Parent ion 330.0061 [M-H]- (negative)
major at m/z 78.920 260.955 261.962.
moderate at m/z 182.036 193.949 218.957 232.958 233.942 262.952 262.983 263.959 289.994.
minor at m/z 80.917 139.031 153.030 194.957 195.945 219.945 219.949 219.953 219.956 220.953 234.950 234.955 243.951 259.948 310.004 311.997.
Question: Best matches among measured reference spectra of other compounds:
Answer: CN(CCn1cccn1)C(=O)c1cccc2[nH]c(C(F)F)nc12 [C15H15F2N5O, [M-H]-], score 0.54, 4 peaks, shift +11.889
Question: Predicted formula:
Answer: C12H12BrF2N3O
Question: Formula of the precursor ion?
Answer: C12H11BrF2N3O-
Question: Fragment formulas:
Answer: 289.994 C12H9BrN3O-, 262.983 C11H8BrN2O-, 261.962 C10H5BrN3O-, 260.955 C10H4BrN3O-, 233.942 C9H3BrN2O-, 193.949 C7H3BrN2-, 78.920 Br-
Question: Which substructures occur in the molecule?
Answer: amide; benzene ring; imidazole; aryl bromide
Question: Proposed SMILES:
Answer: CCN(CC(F)F)C(=O)c1cc(Br)cc2[nH]cnc12
Question: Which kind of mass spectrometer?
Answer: Bruker timsTOF Pro 2
Question: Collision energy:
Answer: 40 eV
Question: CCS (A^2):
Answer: 159.0
